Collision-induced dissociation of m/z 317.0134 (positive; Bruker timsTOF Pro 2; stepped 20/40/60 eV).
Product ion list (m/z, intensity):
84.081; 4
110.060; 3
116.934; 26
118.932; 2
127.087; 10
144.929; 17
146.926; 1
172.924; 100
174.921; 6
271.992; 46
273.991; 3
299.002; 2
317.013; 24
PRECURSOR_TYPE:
[M+H]+
Losses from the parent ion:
CH3NO (formamide (or NH3 + CO)) to 271.992
Which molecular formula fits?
C11H13BrN2O4
Give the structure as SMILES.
C(=O)(c1coc(Br)c1)N1CCCC(O)(C(N)=O)C1
